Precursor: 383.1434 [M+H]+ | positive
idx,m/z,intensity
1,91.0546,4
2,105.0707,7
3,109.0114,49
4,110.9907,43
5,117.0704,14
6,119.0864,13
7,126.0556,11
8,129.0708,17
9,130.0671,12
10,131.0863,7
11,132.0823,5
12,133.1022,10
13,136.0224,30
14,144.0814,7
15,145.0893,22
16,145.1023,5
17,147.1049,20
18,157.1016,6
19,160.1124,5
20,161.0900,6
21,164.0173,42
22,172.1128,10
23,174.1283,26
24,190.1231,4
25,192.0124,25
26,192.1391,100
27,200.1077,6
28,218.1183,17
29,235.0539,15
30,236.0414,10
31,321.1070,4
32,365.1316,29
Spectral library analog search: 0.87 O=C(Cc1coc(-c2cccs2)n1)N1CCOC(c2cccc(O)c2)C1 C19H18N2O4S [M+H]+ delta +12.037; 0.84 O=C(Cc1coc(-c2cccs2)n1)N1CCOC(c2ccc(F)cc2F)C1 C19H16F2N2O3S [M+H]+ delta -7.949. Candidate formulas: C21H22N2O3S (+2.6 ppm), C13H26N4O5S2 (+4.3 ppm), C9H22F3N6O5P (+5.2 ppm), C19H21F3N2OS (+9.0 ppm); 123 CHNOPSFCl formulas within 10 ppm. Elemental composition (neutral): C21H22N2O3S. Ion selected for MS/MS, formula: C21H23N2O3S+. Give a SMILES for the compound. N1(C(=O)Cc2coc(-c3cccs3)n2)CCOC(c2ccc(CC)cc2)C1. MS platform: Bruker timsTOF Pro 2. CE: 40 eV. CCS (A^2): 199.5.
